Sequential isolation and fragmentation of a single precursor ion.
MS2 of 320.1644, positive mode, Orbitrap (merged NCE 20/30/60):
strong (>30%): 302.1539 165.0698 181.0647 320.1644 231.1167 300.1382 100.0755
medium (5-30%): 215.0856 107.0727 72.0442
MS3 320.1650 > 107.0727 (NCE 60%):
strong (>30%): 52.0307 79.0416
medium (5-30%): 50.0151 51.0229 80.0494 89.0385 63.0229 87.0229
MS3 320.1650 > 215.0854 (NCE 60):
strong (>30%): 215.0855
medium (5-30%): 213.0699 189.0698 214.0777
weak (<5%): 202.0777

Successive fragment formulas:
C21H22NO2+ -(C14H13O2)-> C7H9N+
C21H22NO2+ -(C4H11NO2)-> C17H11+
{"adduct": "[M+H]+", "formula": "C21H21NO2", "smiles": "OC1(CC#CCN2CCOCC2)c2ccccc2-c2ccccc21"}
